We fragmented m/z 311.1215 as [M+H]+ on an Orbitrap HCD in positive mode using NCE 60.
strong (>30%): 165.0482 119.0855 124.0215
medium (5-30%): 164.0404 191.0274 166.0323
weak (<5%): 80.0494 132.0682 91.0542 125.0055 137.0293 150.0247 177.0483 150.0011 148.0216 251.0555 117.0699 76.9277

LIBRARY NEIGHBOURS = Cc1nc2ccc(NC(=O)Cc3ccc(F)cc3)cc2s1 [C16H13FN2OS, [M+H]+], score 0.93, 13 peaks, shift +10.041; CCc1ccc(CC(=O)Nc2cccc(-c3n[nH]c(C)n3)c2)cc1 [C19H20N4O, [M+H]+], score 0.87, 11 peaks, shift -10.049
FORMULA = C18H18N2OS
DIAGNOSTIC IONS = 91.0542 = benzyl/tropylium
GROUPS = amide; benzene ring; thiazole
SMILES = Cc1ccc(CC(=O)Nc2ccc3sc(C)nc3c2)c(C)c1
